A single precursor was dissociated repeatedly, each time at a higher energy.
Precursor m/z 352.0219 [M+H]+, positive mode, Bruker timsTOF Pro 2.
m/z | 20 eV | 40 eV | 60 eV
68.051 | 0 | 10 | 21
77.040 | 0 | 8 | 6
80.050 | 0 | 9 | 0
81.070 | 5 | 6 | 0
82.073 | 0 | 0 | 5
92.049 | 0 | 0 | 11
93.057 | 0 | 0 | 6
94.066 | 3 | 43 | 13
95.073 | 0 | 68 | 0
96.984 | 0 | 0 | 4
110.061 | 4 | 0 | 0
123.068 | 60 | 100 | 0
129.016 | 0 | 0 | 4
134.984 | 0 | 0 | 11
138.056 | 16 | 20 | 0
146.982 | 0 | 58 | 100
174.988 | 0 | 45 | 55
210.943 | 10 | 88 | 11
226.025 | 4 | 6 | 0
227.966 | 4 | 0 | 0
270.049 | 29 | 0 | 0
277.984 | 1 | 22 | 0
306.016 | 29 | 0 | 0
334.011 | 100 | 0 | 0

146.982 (C6H2ClF2+) becomes the base peak at high energy, while 334.011 (C13H11ClF2NO3S+) holds that role at low energy.
Question: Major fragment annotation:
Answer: 334.011 C13H11ClF2NO3S+, 306.016 C12H11ClF2NO2S+, 210.943 C6H2ClF2O2S+, 146.982 C6H2ClF2+, 123.068 C7H9NO+, 95.073 C6H9N+, 92.049 C6H6N+, 68.051 C4H6N+
Question: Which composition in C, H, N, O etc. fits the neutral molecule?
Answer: C13H12ClF2NO4S
Question: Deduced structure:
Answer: O=C(O)C1CC2CCC1N2S(=O)(=O)c1c(Cl)ccc(F)c1F
